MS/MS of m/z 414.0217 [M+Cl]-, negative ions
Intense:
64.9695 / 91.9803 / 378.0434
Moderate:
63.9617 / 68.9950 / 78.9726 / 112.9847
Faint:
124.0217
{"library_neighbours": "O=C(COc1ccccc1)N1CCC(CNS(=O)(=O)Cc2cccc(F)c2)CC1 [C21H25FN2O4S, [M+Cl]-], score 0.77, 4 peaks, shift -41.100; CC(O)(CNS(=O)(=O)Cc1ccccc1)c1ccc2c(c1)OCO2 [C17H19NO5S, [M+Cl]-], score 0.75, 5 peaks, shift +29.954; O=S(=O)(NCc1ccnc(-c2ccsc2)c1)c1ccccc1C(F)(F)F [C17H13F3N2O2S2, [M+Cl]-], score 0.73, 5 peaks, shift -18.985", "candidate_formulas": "C15H16F3NO3S2 (-0.2 ppm), C12H21Cl2F2N3S2 (+0.3 ppm), C12H14F5NO5S (+2.7 ppm), C21H6FN5O2 (+4.6 ppm), C16H4F3N9 (-5.0 ppm); 80 CHNOPSFCl formulas within 5 ppm", "formula": "C15H16F3NO3S2", "fragments": "378.0434 C15H15F3NO3S2-", "neutral_losses": "ClH (hydrogen chloride) to 378.0434", "smiles": "C(c1ccc(C(F)(F)F)cc1)S(=O)(=O)NCC(OC)c1ccsc1", "instrument": "Orbitrap ID-X", "collision_energy": "stepped or merged NCE 15/20/60"}
